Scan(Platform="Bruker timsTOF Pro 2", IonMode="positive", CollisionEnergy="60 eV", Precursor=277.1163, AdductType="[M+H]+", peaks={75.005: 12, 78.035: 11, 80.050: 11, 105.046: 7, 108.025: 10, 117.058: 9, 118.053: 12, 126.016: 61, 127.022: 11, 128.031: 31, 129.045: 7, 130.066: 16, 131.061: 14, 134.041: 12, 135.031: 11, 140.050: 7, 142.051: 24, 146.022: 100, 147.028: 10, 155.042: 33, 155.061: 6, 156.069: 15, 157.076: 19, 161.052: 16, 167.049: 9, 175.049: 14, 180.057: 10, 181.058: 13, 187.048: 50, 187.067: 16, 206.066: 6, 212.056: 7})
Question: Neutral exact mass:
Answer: 276.1086
Question: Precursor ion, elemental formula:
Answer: C12H16F3N2O2+
Question: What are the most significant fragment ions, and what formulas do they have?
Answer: 212.056 C10H7F3N2+, 206.066 C8H9F3N2O+, 187.048 C8H6F3N2+, 175.049 C7H6F3N2+, 157.076 C10H9N2+, 146.022 C6H3F3N+, 142.051 C9H6N2+, 129.045 C8H5N2+
Question: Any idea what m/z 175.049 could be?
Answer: C7H6F3N2+
Question: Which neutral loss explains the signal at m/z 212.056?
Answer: C2H9O2
Question: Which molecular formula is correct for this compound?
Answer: C12H15F3N2O2
Question: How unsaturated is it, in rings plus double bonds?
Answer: 5
Question: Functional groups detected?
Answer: alcohol, methoxy, aniline nitrogen, pyridine, pyrrolidine, trifluoromethyl
Question: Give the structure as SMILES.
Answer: COC1CC(CO)N(c2cccc(C(F)(F)F)n2)C1
